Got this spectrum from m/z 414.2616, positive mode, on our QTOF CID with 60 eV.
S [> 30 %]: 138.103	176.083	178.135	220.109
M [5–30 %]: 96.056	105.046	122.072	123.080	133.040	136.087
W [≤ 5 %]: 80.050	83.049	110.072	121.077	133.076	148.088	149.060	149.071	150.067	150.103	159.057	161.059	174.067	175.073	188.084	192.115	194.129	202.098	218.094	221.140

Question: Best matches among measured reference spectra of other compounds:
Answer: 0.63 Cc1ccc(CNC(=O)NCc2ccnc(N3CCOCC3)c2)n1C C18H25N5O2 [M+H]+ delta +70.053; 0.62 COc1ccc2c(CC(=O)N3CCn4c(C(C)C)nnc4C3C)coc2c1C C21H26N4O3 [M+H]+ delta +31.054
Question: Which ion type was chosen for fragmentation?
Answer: [M+H]+
Question: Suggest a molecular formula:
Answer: C21H31N7O2
Question: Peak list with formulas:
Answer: 220.109 C11H14N3O2+; 178.135 C10H16N3+; 176.083 C9H10N3O+; 138.103 C7H12N3+; 136.087 C7H10N3+
Question: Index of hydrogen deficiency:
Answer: 10
Question: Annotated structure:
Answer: CCC(NC(=O)Nc1ccc(N2CCOCC2)nc1C)c1nnc2n1CCCCC2
